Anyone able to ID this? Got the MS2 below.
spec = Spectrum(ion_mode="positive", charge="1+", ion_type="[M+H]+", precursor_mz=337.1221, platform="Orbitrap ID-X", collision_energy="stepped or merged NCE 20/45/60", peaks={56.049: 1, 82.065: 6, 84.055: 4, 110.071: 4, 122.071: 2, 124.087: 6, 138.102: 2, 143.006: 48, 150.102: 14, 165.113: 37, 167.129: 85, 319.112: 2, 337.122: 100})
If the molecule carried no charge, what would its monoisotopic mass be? 336.1153
What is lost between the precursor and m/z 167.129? C8H4ClFO
Elemental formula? C16H18ClFN4O
Determine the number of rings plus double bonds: 9
Substructures: amide; benzene ring; piperidine; aryl fluoride; aryl chloride
Structure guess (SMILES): Cc1nc(C2CCN(C(=O)Cc3c(F)cccc3Cl)CC2)n[nH]1
Any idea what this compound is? 2-(2-CHLORO-6-FLUOROPHENYL)-1-[4-(5-METHYL-4H-1,2,4-TRIAZOL-3-YL)PIPERIDIN-1-YL]ETHAN-1-ONE
